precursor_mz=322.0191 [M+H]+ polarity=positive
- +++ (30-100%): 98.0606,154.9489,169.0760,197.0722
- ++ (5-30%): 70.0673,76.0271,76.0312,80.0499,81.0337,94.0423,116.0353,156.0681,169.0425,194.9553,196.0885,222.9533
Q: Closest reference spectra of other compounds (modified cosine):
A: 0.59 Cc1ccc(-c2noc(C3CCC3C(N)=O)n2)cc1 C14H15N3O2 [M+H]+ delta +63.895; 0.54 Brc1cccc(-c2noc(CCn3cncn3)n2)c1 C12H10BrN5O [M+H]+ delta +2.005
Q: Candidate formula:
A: C13H12BrN3O2
Q: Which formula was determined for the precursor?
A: C13H13BrN3O2+
Q: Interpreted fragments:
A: 197.0722 C12H9N2O+, 169.0760 C11H9N2+, 154.9489 C6H4Br+, 98.0606 C5H8NO+, 94.0423 C4H4N3+, 81.0337 C5H5O+, 80.0499 C5H6N+, 76.0312 C6H4+
Q: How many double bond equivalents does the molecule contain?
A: 9
Q: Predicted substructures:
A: amide; benzene ring; aryl bromide
Q: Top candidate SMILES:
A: NC(=O)C1CCC1c1nc(-c2ccc(Br)cc2)no1
Q: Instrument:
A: Bruker timsTOF Pro 2
Q: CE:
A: 60 eV
Q: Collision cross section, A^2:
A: 164.4
